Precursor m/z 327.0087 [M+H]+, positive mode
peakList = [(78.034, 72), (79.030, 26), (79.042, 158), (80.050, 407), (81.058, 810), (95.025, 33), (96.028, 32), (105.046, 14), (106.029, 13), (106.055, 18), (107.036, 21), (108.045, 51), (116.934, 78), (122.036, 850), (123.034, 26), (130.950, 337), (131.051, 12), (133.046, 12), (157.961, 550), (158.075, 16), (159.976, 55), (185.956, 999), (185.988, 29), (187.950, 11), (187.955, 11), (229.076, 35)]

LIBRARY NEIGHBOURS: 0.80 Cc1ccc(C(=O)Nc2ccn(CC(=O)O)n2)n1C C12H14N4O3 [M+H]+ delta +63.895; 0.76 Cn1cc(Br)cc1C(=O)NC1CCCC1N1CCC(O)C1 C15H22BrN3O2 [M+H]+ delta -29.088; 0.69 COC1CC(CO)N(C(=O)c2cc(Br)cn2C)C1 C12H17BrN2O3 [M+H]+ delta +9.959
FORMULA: C11H11BrN4O3
SMILES: Cn1cc(Br)cc1C(=O)Nc1ccn(CC(=O)O)n1
INSTRUMENT: Bruker timsTOF Pro 2
COLLISION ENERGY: 60 eV
CCS: 168.1
